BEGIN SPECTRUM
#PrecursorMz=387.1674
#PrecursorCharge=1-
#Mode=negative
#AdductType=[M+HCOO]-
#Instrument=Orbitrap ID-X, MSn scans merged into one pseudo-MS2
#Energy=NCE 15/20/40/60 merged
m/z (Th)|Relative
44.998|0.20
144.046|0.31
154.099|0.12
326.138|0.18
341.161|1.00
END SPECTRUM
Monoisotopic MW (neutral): 342.1692
Which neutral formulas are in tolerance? C18H22N4O3 (0.0 ppm), C18H30O2S2 (+1.4 ppm), C15H26ClF3N2O (+1.8 ppm), C15H29ClF2N2S (-4.7 ppm); 25 CHNOPSFCl formulas within 5 ppm
Anyone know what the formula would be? C18H22N4O3
Identify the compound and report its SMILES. C12CCN(C(=O)Cc3c[nH]c4ccc(OC)cc34)CC1NC(=O)N2C
